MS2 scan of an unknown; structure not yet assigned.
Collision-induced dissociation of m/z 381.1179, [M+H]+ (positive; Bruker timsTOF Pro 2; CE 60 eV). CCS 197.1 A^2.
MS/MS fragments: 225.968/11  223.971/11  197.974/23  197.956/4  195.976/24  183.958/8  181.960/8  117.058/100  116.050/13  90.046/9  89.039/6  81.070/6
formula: C18H25BrN2O2
groups: amide; pyridine; aryl bromide
smiles: CC(C)OC1CC(NC(=O)C2(c3cncc(Br)c3)CC2)C1(C)C
name: 1-(5-bromopyridin-3-yl)-N-[2,2-dimethyl-3-(propan-2-yloxy)cyclobutyl]cyclopropane-1-carboxamide
